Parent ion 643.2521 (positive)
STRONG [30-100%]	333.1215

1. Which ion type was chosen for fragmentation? [2M+Na]+
2. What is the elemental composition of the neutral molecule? C18H18N2O3
3. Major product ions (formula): 333.1215 C18H18N2NaO3+
4. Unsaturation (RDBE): 11
5. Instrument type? Bruker timsTOF Pro 2
6. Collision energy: 40 eV
7. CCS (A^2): 258.7
